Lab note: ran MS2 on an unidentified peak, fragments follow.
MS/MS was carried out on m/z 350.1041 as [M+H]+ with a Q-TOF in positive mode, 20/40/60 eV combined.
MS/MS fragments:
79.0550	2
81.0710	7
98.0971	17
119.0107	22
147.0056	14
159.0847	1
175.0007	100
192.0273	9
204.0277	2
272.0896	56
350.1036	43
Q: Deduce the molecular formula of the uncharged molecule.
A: C15H18F3NO3S
Q: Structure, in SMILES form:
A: O=C(NC1CCCCC1S(=O)CC)c1cc(F)c(F)c(O)c1F
